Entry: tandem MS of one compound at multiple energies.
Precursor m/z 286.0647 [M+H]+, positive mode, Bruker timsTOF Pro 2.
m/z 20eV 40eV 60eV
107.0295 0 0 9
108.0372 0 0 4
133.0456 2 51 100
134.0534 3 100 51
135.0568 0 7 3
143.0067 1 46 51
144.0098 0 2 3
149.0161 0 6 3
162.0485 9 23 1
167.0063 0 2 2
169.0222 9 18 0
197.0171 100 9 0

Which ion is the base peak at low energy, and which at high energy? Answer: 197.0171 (C10H7ClFO+) and 133.0456 (C9H6F+), respectively.
Neutral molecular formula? C13H13ClFNO3
Resolved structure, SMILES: CN(CC(=O)O)C(=O)C1CC1c1c(F)cccc1Cl
